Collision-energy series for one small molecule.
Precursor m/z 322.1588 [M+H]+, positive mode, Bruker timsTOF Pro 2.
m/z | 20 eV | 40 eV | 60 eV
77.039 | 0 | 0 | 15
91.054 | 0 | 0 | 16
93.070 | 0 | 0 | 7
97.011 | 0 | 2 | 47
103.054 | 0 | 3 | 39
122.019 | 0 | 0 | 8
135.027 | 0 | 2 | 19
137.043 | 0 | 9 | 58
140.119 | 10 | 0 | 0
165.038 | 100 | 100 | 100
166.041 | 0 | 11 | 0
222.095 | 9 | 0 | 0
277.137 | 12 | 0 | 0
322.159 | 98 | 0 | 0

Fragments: 277.137 C15H21N2OS+, 165.038 C9H9OS+, 140.119 C7H14N3+, 137.043 C8H9S+, 135.027 C8H7S+, 97.011 C5H5S+
Formula: C16H23N3O2S
Smiles: NC(=O)CN1CCCN(C(=O)c2csc3c2CCCC3)CC1
Name: 2-[4-(4,5,6,7-tetrahydro-1-benzothiophene-3-carbonyl)-1,4-diazepan-1-yl]acetamide
